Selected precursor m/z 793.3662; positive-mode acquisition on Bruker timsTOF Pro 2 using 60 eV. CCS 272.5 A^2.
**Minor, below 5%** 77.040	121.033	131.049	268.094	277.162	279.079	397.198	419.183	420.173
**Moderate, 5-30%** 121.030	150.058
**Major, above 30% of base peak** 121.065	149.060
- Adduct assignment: [2M+H]+
- Deduce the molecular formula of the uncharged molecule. C21H24N4O4
- What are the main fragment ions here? 149.060 C9H9O2+; 121.065 C8H9O+; 121.030 C7H5O2+
- What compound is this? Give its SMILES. CCCc1nc(-c2noc(C3CCCN3C(=O)c3ccccc3OCC)n2)co1
- Proposed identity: 5-[1-(2-ethoxybenzoyl)pyrrolidin-2-yl]-3-(2-propyl-1,3-oxazol-4-yl)-1,2,4-oxadiazole
